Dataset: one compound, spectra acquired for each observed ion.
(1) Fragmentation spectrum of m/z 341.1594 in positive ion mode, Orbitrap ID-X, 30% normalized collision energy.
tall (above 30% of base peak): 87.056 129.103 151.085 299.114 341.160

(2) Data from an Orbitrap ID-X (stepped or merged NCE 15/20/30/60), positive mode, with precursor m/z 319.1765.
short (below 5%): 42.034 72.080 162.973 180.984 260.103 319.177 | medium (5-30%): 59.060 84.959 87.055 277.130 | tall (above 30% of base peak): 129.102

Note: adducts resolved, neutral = 318.1702 from 341.1594 as [M+Na]+; 318.1692 from 319.1765 as [M+H]+.
1. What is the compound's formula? C16H22N4O3
2. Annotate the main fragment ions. from the [M+Na]+ precursor, 151.085 C6H12N2NaO+, 129.103 C6H13N2O+, 87.056 C3H7N2O+
3. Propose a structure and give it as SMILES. CCOc1ccc(-c2noc(CN(CC(N)=O)C(C)C)n2)cc1
